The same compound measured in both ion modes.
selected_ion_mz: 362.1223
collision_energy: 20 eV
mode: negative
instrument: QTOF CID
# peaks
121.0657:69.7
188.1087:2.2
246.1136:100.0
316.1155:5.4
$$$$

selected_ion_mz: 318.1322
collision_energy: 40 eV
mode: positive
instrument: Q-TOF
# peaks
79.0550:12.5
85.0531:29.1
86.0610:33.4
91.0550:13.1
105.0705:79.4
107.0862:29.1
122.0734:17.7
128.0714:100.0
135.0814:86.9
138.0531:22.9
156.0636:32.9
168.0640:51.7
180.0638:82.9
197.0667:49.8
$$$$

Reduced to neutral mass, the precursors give 317.1241 from 362.1223 as [M+HCOO]-, 317.1249 from 318.1322 as [M+H]+.
formula	C15H18F3NO3
fragments	from the [M+HCOO]- precursor, 316.1155 C15H17F3NO3-, 246.1136 C14H16NO3-, 121.0657 C8H9O-
smiles	Cc1cccc(C)c1OCC(=O)N1CCC(O)(C(F)(F)F)C1
name	2-(2,6-dimethylphenoxy)-1-[3-hydroxy-3-(trifluoromethyl)pyrrolidin-1-yl]ethan-1-one
